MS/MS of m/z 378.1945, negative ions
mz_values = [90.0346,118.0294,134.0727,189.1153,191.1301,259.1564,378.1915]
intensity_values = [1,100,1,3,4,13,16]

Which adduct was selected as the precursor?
[M-H]-
Mass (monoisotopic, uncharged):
379.2008
Formula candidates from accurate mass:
C21H25N5O2 (+2.5 ppm), C21H33NOS2 (+3.7 ppm), C13H29N7O4S (+4.2 ppm), C16H25F4N5O (+5.9 ppm), C26H25N3 (-8.1 ppm); 42 CHNOPSFCl formulas within 10 ppm
What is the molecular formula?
C21H25N5O2
Assign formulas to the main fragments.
259.1564 C14H19N4O-; 191.1301 C10H15N4-; 189.1153 C10H13N4-; 118.0294 C7H4NO-
Structure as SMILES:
C(C)(C)(Oc1ccc(C#N)cc1)C(=O)N1CCCC(c2n[nH]c(C3CC3)n2)C1
What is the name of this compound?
4-({1-[3-(5-cyclopropyl-1H-1,2,4-triazol-3-yl)piperidin-1-yl]-2-methyl-1-oxopropan-2-yl}oxy)benzonitrile
Instrument:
Bruker timsTOF Pro 2
Energy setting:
stepped 20/40/60 eV
CCS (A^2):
206.2
